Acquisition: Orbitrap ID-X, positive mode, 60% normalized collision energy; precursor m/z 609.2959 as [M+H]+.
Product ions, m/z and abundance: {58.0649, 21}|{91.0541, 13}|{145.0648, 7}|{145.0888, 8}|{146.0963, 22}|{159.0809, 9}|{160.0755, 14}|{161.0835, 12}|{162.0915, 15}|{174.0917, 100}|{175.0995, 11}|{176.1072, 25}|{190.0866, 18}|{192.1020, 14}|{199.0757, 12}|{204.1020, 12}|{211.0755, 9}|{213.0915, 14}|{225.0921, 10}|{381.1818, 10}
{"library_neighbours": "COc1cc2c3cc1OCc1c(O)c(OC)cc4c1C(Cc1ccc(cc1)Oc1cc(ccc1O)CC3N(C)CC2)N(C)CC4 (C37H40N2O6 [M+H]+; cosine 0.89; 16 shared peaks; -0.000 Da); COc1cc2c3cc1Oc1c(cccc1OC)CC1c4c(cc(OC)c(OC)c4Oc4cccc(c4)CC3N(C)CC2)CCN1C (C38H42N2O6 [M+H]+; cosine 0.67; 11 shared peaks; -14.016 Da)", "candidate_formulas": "C37H40N2O6 (0.0 ppm), C28H52Cl2F2O5S (+0.9 ppm), C23H44ClF3N6O7 (-4.3 ppm), C33H46ClFO7 (-4.9 ppm); 264 CHNOPSFCl formulas within 5 ppm", "formula": "C37H40N2O6", "smiles": "COc1cc2c3cc1Oc1c(OC)c(OC)cc4c1C(Cc1ccc(O)c(c1)Oc1ccc(cc1)CC3N(C)CC2)N(C)CC4", "name": "Berbamine"}
